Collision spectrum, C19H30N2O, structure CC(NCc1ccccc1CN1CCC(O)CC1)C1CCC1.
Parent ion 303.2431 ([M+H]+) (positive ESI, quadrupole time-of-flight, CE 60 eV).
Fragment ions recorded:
(77.0388 0.16), (79.0545 0.16), (91.0546 0.06), (93.0703 0.08), (103.0544 0.12), (105.0703 1.00), (120.0811 0.08)
CCS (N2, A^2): 173.3
